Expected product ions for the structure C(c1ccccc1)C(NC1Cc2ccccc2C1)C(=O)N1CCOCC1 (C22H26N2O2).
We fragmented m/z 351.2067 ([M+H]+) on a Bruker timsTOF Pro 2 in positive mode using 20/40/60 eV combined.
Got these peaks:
351.2076 55 C22H27N2O2+
236.1441 95 C17H18N+
120.0812 47 C8H10N+
117.0703 100 C9H9+
115.0547 24 C9H7+
103.0546 8 C8H7+
91.0545 11 C7H7+
88.0760 2 C4H10NO+
Collision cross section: 182.8
